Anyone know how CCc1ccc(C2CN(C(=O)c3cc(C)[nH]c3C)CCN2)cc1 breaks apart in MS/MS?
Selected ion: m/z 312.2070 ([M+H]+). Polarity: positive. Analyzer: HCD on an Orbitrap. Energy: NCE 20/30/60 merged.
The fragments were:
tall (above 30% of base peak)	122.0600 [C7H8NO+]
medium (5-30%)	67.0542, 94.0652 [C6H8N+], 165.1023 [C9H13N2O+], 191.1543 [C12H19N2+]
short (below 5%)	53.0386 [C4H5+], 148.1123 [C10H14N+], 312.2072 [C19H26N3O+]
